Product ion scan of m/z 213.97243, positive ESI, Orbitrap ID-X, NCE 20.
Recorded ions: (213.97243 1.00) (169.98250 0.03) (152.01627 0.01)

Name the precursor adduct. [M+H]+
What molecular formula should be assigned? C8H4ClNO2S
Note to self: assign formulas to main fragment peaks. 169.98250 C7H5ClNS+
In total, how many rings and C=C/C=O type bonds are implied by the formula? 7
Can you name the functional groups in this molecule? carboxylic acid; pyridine; thiophene; aryl chloride
Elucidated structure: O=C(O)c1cc2c(Cl)cncc2s1
